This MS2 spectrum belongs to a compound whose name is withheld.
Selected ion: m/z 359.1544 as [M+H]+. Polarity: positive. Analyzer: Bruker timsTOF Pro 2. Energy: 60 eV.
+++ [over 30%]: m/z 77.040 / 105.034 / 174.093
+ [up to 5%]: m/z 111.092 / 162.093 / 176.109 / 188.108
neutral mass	358.1463
precursor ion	C18H23N4O2S+
fragments	174.093 C11H12NO+, 105.034 C7H5O+, 77.040 C6H5+
diagnostic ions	105.034 = benzoyl; 77.040 = phenyl
formula	C18H22N4O2S
rdbe	10
groups	amide; tertiary amine; benzene ring; thiazole
smiles	n1ccsc1NC(=O)C(C)N1CCCN(C(=O)c2ccccc2)CC1
